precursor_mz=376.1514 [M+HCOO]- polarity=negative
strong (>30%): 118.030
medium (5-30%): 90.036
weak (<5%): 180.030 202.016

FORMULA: C17H21N3O4
FRAGMENTS: 118.030 C7H4NO-, 90.036 C6H4N-
SMILES: CNC(=O)C1(COC)CCCN1C(=O)COc1ccccc1C#N
NAME: 1-[2-(2-cyanophenoxy)acetyl]-2-(methoxymethyl)-N-methylpyrrolidine-2-carboxamide
INSTRUMENT: Bruker timsTOF Pro 2
COLLISION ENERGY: 60 eV
CCS: 186.3
